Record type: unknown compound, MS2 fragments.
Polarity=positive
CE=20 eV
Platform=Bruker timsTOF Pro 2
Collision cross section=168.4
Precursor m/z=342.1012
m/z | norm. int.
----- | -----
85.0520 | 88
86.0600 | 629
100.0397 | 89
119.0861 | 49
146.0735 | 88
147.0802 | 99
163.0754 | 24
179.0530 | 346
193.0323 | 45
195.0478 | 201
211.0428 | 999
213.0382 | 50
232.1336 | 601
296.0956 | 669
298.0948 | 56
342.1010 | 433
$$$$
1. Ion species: [M+H]+
2. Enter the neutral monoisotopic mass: 341.0933
3. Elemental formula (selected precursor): C15H20NO6S+
4. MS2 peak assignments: 296.0956 C14H18NO4S+, 211.0428 C10H11O3S+, 195.0478 C10H11O2S+, 179.0530 C10H11OS+, 86.0600 C4H8NO+
5. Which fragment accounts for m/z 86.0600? C4H8NO+
6. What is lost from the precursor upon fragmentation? CH2O2 (formic acid (or H2O + CO)) to 296.0956
7. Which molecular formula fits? C15H19NO6S
8. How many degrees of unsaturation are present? 7
9. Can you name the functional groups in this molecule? carboxylic acid, sulfonamide, benzene ring, morpholine
10. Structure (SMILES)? CC1(C)Cc2cccc(S(=O)(=O)N3CCOC(C(=O)O)C3)c2O1
